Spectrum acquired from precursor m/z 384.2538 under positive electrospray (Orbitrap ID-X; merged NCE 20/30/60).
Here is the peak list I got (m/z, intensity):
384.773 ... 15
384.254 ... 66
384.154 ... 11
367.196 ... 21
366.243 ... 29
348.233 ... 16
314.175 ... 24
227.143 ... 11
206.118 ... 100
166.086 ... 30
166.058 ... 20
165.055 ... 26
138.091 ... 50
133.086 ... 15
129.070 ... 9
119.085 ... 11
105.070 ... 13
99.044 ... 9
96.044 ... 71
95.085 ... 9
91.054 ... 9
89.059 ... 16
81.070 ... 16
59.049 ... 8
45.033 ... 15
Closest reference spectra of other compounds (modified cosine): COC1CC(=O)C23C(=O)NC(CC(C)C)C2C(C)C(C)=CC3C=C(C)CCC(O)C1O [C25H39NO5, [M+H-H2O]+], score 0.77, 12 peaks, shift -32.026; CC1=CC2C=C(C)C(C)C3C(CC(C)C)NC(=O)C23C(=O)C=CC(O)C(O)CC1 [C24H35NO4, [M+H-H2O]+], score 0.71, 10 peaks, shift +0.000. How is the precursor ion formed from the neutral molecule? [M+H-2H2O]+. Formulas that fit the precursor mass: C24H37NO5 (+1.1 ppm), C17H35ClFN9 (-2.7 ppm), C18H38N5O4P (+3.6 ppm), C22H34FN5O2 (-4.8 ppm); 18 CHNOPSFCl formulas within 5 ppm. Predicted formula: C24H37NO5. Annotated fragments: 366.243 C24H32NO2+, 348.233 C24H30NO+, 314.175 C19H24NO3+, 96.044 C5H6NO+, 81.070 C6H9+. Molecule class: Cytochalasans / Aspochalasins. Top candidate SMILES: CC1=CC2C=C(C)C(C)C3C(CC(C)C)NC(=O)C23C(=O)CC(O)C(O)C(O)CC1.
